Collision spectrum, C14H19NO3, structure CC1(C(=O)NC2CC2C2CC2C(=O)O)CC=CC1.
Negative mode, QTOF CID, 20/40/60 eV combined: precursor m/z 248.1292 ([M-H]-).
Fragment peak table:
Product m/z	Int.	label
124.077	159	C7H10NO-
150.094	106	C9H12NO-
176.108	704	C11H14NO-
204.140	999	C13H18NO-
230.117	77	C14H16NO2-
248.130	892	C14H18NO3-
